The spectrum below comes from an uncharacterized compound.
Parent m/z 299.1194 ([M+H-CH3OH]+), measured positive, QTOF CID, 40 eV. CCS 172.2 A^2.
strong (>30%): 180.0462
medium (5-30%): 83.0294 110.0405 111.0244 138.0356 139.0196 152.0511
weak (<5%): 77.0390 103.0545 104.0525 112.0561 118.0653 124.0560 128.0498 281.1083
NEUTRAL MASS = 330.1380
PRECURSOR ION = C17H16FN2O2+
FRAGMENTS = 180.0462 C9H7FNO2+; 152.0511 C8H7FNO+; 138.0356 C7H5FNO+; 110.0405 C6H5FN+; 103.0545 C8H7+
FORMULA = C18H19FN2O3
RDBE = 10
GROUPS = amide, methoxy, benzene ring, aryl fluoride
SMILES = COC(C)c1cccc(NC(=O)c2cc(NC(C)=O)ccc2F)c1
